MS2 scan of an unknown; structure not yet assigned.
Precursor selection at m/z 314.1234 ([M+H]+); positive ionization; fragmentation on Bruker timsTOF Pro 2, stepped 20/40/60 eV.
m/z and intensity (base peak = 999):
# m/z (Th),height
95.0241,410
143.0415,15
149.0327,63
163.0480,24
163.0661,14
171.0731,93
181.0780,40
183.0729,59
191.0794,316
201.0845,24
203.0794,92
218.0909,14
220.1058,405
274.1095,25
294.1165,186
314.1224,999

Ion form [M+H]+; neutral M computed as 314.1234 - 1.0073 = 313.1161.
The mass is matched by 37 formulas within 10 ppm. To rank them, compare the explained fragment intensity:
C13H14F3N5O +3.4 ppm, 99%
C11H19F3N3O2P -1.8 ppm, 96%
C8H17F2N7O2S +9.2 ppm, 95%
C10H15F4N5O2 -0.2 ppm, 94%
C12H16FN5O4 -8.0 ppm, 94%
The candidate C13H14F3N5O wins on explained fragment intensity; error +3.4 ppm, RDBE 8.
My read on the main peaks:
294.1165 C13H14F2N5O+, loss of hydrogen fluoride (FH)
220.1058 C9H13F3N3+, loss of C4H2N2O
191.0794 C8H10F3N2+, loss of C5H5N3O
171.0731 C8H9F2N2+, loss of C5H6FN3O
95.0241 C4H3N2O+, loss of C9H12F3N3
Identified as O=C(c1cc[nH]n1)N1CCCC(c2ncc(C(F)(F)F)[nH]2)C1 (molecular formula C13H14F3N5O).
